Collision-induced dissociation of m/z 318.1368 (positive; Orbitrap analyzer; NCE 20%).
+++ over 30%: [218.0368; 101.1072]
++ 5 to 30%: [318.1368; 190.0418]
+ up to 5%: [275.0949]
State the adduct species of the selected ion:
[M+H]+
Which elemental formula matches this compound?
C17H20ClN3O
What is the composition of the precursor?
C17H21ClN3O+
For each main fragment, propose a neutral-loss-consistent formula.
218.0368 C12H9ClNO+, 190.0418 C11H9ClN+, 101.1072 C5H13N2+
Sum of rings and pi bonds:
9
Which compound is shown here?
2-[1-(3-CHLOROPHENYL)-1H-PYRROL-2-YL]-1-(4-METHYLPIPERAZIN-1-YL)ETHAN-1-ONE
Top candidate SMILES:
CN1CCN(C(=O)Cc2cccn2-c2cccc(Cl)c2)CC1
